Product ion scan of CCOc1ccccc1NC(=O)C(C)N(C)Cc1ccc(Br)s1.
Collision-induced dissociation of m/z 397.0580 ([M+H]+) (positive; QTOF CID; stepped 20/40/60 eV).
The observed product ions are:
Large, > 30 %	174.922
Medium, 5–30 %	96.003 231.980
Small, ≤ 5 %	397.058
